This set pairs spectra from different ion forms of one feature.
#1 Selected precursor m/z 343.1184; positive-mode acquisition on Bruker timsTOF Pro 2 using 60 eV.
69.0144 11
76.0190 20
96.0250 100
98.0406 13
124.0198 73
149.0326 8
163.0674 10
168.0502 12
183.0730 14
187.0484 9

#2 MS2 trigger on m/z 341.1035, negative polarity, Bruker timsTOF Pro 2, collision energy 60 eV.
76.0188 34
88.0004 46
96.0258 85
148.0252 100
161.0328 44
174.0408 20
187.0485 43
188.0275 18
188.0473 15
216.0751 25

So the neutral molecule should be 342.1111 from 343.1184 as [M+H]+, 342.1108 from 341.1035 as [M-H]-.
FORMULA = C15H14F4N4O
FRAGMENTS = from the [M-H]- precursor, 187.0485 C8H6F3N2-; 161.0328 C6H4F3N2-; 148.0252 C5H3F3N2-; 96.0258 C5H3FN-; 76.0188 C5H2N-
NAME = 3-fluoro-4-{3-[5-(trifluoromethyl)-1H-imidazol-2-yl]piperidine-1-carbonyl}pyridine
SMILES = O=C(c1ccncc1F)N1CCCC(c2ncc(C(F)(F)F)[nH]2)C1
